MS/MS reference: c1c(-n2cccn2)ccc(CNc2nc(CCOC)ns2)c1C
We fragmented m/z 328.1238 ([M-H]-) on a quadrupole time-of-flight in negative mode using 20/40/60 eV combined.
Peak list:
Dominant:
158.0392 [C5H8N3OS-], 211.0995, 328.1237 [C16H18N5OS-]
Intermediate:
83.9918 [C3H2NS-], 116.0172
